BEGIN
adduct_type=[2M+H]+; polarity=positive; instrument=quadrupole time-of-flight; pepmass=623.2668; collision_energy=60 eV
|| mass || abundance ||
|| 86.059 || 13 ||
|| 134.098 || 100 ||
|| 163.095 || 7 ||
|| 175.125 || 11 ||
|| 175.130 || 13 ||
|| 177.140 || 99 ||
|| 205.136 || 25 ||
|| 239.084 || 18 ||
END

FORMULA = C14H21N3O3S
SMILES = CCNS(=O)(=O)N1CCCNC(=O)C1Cc1ccccc1
